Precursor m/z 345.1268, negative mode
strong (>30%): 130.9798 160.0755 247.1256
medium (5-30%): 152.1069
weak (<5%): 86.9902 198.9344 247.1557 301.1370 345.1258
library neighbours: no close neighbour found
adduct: [M-H]-
candidate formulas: C11H19FN8O2S (+1.5 ppm), C18H25ClF2S (+2.1 ppm), C18H22N2O3S (-3.0 ppm), C8H18ClF3N10 (-4.6 ppm); 40 CHNOPSFCl formulas within 5 ppm
formula: C18H22N2O3S
fragments: 160.0755 C10H10NO-; 152.1069 C9H14NO-; 130.9798 C4H3O3S-
smiles: Cc1ccc(N=C2SC(CC(=O)O)C(=O)N2C2CCCCC2)cc1
instrument: Orbitrap ID-X
collision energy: 15% (normalized)
